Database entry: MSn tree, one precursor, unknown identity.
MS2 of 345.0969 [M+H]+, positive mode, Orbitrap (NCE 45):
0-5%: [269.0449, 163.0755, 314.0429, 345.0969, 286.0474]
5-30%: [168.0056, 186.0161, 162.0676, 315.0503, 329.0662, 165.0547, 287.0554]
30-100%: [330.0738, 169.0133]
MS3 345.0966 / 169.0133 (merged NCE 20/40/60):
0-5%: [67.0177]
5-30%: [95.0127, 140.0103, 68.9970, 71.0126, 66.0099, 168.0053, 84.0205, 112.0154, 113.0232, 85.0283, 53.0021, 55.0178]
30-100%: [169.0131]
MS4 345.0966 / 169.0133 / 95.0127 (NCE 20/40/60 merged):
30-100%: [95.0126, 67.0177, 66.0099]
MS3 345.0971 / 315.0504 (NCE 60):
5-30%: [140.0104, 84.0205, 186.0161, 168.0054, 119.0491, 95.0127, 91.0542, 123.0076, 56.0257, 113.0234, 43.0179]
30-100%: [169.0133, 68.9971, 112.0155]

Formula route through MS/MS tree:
C18H17O7+, minus C2H6 gives C16H11O7+
1. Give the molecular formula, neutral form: C18H16O7
2. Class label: Phenylpropanoids and polyketides > Flavonoids > O-methylated flavonoids
3. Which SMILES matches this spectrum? COc1ccc(-c2cc(=O)c3c(O)c(OC)c(O)cc3o2)cc1OC
4. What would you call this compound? Eupatilin
5. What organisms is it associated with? Chrysanthemum indicum, Artemisia argyi and 39 more
